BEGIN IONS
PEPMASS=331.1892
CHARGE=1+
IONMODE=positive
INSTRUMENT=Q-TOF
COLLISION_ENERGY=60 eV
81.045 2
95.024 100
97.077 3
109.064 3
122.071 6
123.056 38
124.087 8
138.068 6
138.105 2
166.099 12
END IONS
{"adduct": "[M+H]+", "neutral_mass": "330.1804", "precursor_ion": "C16H23N6O2+", "fragments": "166.099 C8H12N3O+, 123.056 C6H7N2O+, 95.024 C4H3N2O+", "formula": "C16H22N6O2", "rdbe": "9", "groups": "amide; aniline nitrogen; morpholine; pyrazole; pyrimidine", "smiles": "CCn1cc(C(=O)N2CCOC(c3ccnc(N(C)C)n3)C2)cn1"}
